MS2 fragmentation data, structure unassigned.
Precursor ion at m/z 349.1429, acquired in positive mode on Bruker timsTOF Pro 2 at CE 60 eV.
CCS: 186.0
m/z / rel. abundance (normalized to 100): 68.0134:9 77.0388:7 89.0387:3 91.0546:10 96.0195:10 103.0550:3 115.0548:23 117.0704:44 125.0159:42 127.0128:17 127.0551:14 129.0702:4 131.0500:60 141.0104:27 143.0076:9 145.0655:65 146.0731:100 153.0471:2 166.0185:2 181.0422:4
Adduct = [M+H]+
Precursor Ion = C17H22ClN4O2+
Formula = C17H21ClN4O2
Groups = amide; benzene ring; aryl chloride
Smiles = c1(C(=O)NC2CCCOc3c(Cl)cccc32)cn(C(C)(C)C)nn1
